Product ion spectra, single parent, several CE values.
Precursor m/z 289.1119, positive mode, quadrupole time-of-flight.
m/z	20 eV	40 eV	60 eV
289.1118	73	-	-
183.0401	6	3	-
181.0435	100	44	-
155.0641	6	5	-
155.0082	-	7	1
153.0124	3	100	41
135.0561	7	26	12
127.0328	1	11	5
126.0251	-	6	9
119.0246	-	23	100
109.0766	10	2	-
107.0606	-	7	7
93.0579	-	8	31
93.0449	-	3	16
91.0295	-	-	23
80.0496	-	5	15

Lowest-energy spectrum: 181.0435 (C8H9N2OS+) on top. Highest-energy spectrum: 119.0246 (C6H3N2O+) on top.
1. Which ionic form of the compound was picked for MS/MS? [M+H]+
2. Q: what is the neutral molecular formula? C14H16N4OS
3. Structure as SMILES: CCSc1ccc(NC(=O)NCc2ccncc2)cn1
